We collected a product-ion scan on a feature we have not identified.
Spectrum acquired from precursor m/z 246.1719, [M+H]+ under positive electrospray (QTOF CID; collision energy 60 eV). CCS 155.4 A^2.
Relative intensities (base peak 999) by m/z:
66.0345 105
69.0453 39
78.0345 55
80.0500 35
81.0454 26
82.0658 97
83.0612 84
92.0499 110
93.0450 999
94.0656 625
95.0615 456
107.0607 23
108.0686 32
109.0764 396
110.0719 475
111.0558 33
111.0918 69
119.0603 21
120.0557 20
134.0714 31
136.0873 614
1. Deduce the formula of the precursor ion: C13H20N5+
2. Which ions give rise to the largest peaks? 136.0873 C7H10N3+, 94.0656 C6H8N+, 93.0450 C5H5N2+
3. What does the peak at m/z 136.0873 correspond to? C7H10N3+
4. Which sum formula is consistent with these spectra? C13H19N5
5. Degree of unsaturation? 7
6. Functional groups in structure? aniline nitrogen; imidazole; pyrimidine
7. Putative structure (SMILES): Cc1cnc(NCCn2ccnc2C(C)C)nc1
